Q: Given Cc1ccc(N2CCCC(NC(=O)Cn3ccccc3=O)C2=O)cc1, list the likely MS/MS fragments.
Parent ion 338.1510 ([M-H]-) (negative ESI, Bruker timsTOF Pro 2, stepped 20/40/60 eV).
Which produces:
+++, > 30 %: [94.030 [C5H4NO-], 338.151 [C19H20N3O3-]]
++, 5–30 %: [108.045 [C6H6NO-], 201.068 [C11H9N2O2-], 229.097 [C13H13N2O2-]]
+, ≤ 5 %: [124.038 [C6H6NO2-], 132.082 [C9H10N-], 202.085 [C12H12NO2-], 243.113 [C14H15N2O2-]]
Collision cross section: 187.7
